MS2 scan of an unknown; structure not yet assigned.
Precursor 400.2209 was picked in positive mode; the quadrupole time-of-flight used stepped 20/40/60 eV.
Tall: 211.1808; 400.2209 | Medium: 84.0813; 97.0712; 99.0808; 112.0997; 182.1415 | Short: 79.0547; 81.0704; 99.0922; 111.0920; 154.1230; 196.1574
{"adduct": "[M+H]+", "neutral_mass": "399.2134", "precursor_ion": "C20H29F3N3O2+", "fragments": "211.1808 C12H23N2O+; 182.1415 C10H18N2O+; 112.0997 C6H12N2+; 99.0808 C6H11O+; 84.0813 C5H10N+", "formula": "C20H28F3N3O2", "rdbe": "7", "groups": "amide, tertiary amine, benzene ring, piperazine, trifluoromethyl", "smiles": "CC(C(=O)Nc1ccccc1C(F)(F)F)N1CCN(CC2CCOCC2)CC1", "name": "2-{4-[(oxan-4-yl)methyl]piperazin-1-yl}-N-[2-(trifluoromethyl)phenyl]propanamide"}
